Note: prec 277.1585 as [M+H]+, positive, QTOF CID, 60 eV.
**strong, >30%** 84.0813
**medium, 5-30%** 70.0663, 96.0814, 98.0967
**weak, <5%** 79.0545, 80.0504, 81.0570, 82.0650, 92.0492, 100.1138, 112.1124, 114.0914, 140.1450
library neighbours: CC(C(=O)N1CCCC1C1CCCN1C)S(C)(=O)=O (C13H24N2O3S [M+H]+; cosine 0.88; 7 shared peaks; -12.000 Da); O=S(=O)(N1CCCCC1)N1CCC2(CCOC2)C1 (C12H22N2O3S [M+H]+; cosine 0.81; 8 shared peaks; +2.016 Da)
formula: C12H24N2O3S
fragments: 98.0967 C6H12N+, 96.0814 C6H10N+, 84.0813 C5H10N+, 82.0650 C5H8N+, 70.0663 C4H8N+
smiles: CC1(C)CN(S(=O)(=O)N2CCCCCC2)CCO1
